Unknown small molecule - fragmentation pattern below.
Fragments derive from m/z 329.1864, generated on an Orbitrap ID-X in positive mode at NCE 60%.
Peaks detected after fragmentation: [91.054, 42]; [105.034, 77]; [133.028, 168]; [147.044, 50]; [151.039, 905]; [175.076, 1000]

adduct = [M+H]+
formula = C19H24N2O3
smiles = CC1(C)COc2c(C(=O)N3CCC4(CC3)CNC(=O)C4)cccc21
name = 8-(3,3-dimethyl-2,3-dihydro-1-benzofuran-7-carbonyl)-2,8-diazaspiro[4.5]decan-3-one
